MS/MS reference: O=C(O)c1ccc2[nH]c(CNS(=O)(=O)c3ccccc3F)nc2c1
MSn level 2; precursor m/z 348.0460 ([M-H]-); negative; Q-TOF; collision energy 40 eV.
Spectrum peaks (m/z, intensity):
> 30 % at m/z 174.0033 [C6H5FNO2S-],153.9968 [C6H4NO2S-].
5–30 % at m/z 193.0770,220.0880,110.0413,129.0460 [C8H5N2-],77.9658 [NO2S-],186.0306,264.0776.
≤ 5 % at m/z 117.0457 [C7H5N2-],237.0673,218.0722.
Collision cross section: 168.5
